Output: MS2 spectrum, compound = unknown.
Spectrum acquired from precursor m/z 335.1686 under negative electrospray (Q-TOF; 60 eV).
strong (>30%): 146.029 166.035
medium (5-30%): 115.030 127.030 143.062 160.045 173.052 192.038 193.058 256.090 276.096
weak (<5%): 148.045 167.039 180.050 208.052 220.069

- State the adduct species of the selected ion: [M-H]-
- Label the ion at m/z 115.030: C7H3N2-
- Loss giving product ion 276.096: C3H9N
- Molecular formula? C17H22F2N4O
- Notes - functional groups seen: amide; tertiary amine; benzene ring; piperidine; imidazole
- 2D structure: CN(C)CC1CCCCN1C(=O)c1cccc2[nH]c(C(F)F)nc12
- Name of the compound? ({1-[2-(difluoromethyl)-1H-1,3-benzodiazole-4-carbonyl]piperidin-2-yl}methyl)dimethylamine
